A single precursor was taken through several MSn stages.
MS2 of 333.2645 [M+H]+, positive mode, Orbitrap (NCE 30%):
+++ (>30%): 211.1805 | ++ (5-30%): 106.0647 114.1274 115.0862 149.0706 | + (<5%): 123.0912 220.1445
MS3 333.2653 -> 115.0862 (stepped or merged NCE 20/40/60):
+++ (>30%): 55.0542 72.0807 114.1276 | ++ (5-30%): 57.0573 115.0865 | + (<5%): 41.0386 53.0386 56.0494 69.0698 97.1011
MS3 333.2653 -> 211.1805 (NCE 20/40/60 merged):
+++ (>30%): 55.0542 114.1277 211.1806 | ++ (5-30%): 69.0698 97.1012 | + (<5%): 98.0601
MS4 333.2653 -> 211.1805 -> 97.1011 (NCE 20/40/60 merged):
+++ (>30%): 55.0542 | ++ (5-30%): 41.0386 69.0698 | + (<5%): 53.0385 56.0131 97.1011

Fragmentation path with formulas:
C19H33N4O+ -(C14H22N2)-> C5H11N2O+
C19H33N4O+ -(C7H10N2)-> C12H23N2O+ -(C5H10N2O)-> C7H13+
Q: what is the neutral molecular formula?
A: C19H32N4O
Q: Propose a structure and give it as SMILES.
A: O=C(NCCc1ccccn1)NCC(C)(C)N1CC(C)CC(C)C1
